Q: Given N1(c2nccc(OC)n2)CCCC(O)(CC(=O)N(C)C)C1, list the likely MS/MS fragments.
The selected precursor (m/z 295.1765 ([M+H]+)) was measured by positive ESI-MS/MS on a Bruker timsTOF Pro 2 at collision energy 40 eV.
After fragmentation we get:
Strong:
204.114 [C11H14N3O+]
Medium:
138.067 [C6H8N3O+], 109.040 [C5H5N2O+]
Weak:
232.109 [C12H14N3O2+], 208.109 [C10H14N3O2+], 126.067 [C5H8N3O+]
